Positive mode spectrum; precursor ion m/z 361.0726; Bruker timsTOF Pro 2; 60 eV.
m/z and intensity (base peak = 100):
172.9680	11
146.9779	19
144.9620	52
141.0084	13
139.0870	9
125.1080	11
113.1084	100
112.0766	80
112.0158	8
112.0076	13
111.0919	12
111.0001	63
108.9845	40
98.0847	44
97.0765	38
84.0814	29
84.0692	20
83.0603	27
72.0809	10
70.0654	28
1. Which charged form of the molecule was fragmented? [M+H]+
2. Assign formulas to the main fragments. 144.9620 C6H3Cl2+, 113.1084 C6H13N2+, 112.0766 C6H10NO+, 111.0001 C6H4Cl+, 108.9845 C6H2Cl+, 98.0847 C5H10N2+, 97.0765 C5H9N2+, 84.0814 C5H10N+
3. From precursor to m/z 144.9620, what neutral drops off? C9H16N2O4
4. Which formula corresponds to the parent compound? C15H18Cl2N2O4
5. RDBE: 7
6. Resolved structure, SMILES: C(=O)(O)C(C)N1CCN(C(=O)COc2ccc(Cl)cc2Cl)CC1
